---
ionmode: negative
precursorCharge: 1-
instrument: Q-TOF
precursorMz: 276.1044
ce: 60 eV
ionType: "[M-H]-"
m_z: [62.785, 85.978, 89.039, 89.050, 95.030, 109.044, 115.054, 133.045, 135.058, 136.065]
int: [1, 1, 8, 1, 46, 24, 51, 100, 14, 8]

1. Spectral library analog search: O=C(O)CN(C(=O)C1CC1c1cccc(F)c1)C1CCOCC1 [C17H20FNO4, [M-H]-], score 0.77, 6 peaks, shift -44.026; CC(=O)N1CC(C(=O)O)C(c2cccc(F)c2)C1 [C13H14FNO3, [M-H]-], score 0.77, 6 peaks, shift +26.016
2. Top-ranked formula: C15H16FNO3
3. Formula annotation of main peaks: 133.045 C9H6F-; 115.054 C9H7-; 109.044 C7H6F-; 95.030 C6H4F-; 89.039 C7H5-
4. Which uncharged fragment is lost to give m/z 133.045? C6H9NO3
5. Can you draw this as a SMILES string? O=C(O)C1CCN(C(=O)C2CC2c2cccc(F)c2)C1
